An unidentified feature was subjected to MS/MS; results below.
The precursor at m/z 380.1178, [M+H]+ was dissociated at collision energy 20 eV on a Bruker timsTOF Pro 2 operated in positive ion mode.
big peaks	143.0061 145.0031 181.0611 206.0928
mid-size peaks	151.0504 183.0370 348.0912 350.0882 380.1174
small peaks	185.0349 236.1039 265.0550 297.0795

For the [M+H]+ case the neutral comes to 380.1178 - 1.0073 = 379.1105 Da.
Neutral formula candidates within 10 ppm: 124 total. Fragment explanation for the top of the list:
C19H23ClNO3P +0.3 ppm, 97%
C18H19ClFN3O3 +1.7 ppm, 96%
C16H18FN5O3S -2.4 ppm, 98%
C16H24ClFNO4P -2.7 ppm, 99%
C16H15F2N5O4 +3.5 ppm, 97%
Both C18H19ClFN3O3 and C16H24ClFNO4P account for the product ions equally. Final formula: C18H19ClFN3O3 (+1.7 ppm, RDBE 10).
Subformula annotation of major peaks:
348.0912 C17H16ClFN3O2+, loss of methanol (CH4O)
206.0928 C10H12N3O2+, loss of C8H8ClFO
183.0370 C10H9ClF+, loss of C8H11N3O3
181.0611 C8H9N2O3+, loss of C10H11ClFN
151.0504 C7H7N2O2+, loss of C11H13ClFNO
143.0061 C7H5ClF+, loss of C11H15N3O3
Here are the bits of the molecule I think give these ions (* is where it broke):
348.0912 *CCn1nc(C(=O)N(Cc2c(F)cccc2Cl)C2CC2)ccc1=O
181.0611 *C(=O)c1ccc(=O)n(CCOC)n1
151.0504 *c1ccc(=O)n(CCOC)n1
143.0061 *Cc1c(F)cccc1Cl
Identified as COCCn1nc(C(=O)N(Cc2c(F)cccc2Cl)C2CC2)ccc1=O (molecular formula C18H19ClFN3O3).
